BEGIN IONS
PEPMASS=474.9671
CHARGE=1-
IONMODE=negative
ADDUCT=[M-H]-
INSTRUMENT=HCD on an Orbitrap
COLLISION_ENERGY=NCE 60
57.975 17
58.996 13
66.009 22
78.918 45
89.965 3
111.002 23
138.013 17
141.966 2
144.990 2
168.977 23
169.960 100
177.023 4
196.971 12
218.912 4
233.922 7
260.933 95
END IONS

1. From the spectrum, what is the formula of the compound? C14H17BrN6O2S3
2. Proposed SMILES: NC(N)=Nc1nc(CSCCN=CNS(=O)(=O)c2ccc(Br)cc2)cs1
3. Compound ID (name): Ebrotidine
